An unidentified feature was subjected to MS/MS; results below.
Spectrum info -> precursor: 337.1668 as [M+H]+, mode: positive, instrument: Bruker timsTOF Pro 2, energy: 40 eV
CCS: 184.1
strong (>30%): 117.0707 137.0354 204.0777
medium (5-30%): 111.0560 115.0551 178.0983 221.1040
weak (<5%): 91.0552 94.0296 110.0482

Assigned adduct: [M+H]+. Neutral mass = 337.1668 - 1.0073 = 336.1595 Da.
How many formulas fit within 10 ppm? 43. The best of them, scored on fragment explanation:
C16H21FN4O3 -0.7 ppm, 98%
C19H20N4O2 +2.7 ppm, 98%
C9H18F2N10O2 +3.9 ppm, 95%
C16H24N4O2S -7.4 ppm, 98%
Tie-break: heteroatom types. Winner C19H20N4O2 (+2.7 ppm, RDBE 12); runner-up C16H21FN4O3 needs more element kinds.
Interpretation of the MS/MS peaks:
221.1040 C10H13N4O2+, loss of C9H8
204.0777 C10H10N3O2+, loss of C9H11N
178.0983 C9H12N3O+, loss of C10H9NO
137.0354 C6H5N2O2+, loss of C13H16N2
117.0707 C9H9+, loss of C10H12N4O2
115.0551 C9H7+, loss of C10H14N4O2
111.0560 C5H7N2O+, loss of C14H14N2O
94.0296 C5H4NO+, loss of C14H17N3O
91.0552 C7H7+, loss of C12H14N4O2; benzyl/tropylium
Rough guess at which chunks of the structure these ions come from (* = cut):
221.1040 *NC(=O)Nc1ncccc1OCCCC#N
204.0777 *C(=O)Nc1ncccc1OCCCC#N
178.0983 *Nc1ncccc1OCCCC#N
137.0354 *Oc1cccnc1NC(*)=O
This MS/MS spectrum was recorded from N#CCCCOc1cccnc1NC(=O)NC1CCc2ccccc21, which has the formula C19H20N4O2.
